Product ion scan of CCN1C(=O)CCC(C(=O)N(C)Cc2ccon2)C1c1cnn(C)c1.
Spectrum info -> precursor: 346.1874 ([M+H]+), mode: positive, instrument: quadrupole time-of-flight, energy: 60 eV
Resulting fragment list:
above 30% of base peak: [147.0557 [C8H7N2O+] 138.1032 [C7H12N3+] 135.0561 [C7H7N2O+] 121.0765 [C7H9N2+] 119.0609 [C7H7N2+] 95.0611 [C5H7N2+] 94.0658 [C6H8N+]]
5-30%: [149.0711 [C8H9N2O+] 135.0925 [C8H11N2+] 133.0763 [C8H9N2+] 107.0611 [C6H7N2+] 106.0655 [C7H8N+] 93.0581 [C6H7N+] 92.0502 [C6H6N+] 83.0613 [C4H7N2+] 80.0503 [C5H6N+]]
Ion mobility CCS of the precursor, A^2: 181.7
